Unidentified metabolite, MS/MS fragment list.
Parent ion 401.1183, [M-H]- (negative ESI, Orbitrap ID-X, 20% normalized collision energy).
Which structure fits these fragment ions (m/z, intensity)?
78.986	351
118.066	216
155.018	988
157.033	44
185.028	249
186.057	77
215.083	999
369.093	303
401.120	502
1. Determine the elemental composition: C20H22N2O5S
2. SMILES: COc1ccc(S(C)(=O)=O)cc1C(=O)NC1CCN(Cc2ccccc2)C1=O
